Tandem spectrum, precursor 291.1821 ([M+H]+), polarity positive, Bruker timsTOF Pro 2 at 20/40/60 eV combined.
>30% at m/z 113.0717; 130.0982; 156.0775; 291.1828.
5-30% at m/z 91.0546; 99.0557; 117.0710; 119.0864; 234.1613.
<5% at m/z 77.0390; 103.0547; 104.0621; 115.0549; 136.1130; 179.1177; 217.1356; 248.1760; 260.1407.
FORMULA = C15H22N4O2
SMILES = CNC(=O)NC1CN(C(=O)NCCc2cccc(C)c2)C1
NAME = 3-[(methylcarbamoyl)amino]-N-[2-(3-methylphenyl)ethyl]azetidine-1-carboxamide
